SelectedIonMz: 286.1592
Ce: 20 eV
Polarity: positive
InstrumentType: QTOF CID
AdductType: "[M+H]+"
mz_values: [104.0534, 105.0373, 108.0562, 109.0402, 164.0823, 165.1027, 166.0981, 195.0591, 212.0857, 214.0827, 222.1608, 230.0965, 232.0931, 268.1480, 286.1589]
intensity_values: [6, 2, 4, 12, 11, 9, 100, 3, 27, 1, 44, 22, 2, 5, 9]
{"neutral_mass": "285.1511", "precursor_ion": "C13H24N3O2S+", "neutral_losses": "C4H8 (butene) to 230.0965", "formula": "C13H23N3O2S", "smiles": "C(C(C)NC(=O)c1cc(C)n(C(C)(C)C)n1)S(C)=O"}
